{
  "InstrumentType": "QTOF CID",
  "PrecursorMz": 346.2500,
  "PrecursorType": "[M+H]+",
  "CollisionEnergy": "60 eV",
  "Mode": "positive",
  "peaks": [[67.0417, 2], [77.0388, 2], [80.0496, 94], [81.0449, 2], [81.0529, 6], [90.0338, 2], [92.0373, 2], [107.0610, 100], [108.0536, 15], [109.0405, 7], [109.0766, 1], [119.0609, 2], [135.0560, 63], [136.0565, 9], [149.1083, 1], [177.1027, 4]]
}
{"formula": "C20H31N3O2", "smiles": "CC(C)C1N(C(=O)c2cnn(C(C)C)c2C2CC2)CC12CCOCC2"}
